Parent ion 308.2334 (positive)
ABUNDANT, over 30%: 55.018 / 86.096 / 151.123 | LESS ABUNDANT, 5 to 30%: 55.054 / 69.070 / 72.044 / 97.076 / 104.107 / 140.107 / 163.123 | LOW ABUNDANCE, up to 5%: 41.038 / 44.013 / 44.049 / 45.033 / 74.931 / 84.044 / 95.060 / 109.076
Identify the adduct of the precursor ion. [M+H]+
Uncharged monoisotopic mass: 307.2260
What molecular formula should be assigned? C17H29N3O2
Write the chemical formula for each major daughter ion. 151.123 C9H15N2+, 86.096 C5H12N+, 72.044 C3H6NO+, 69.070 C5H9+, 55.018 C3H3O+
Structure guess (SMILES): C=C(C)Cc1c(C)nn(CCC(=O)NC(CO)C(C)C)c1C
Which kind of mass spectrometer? Orbitrap ID-X
Which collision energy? NCE 60%
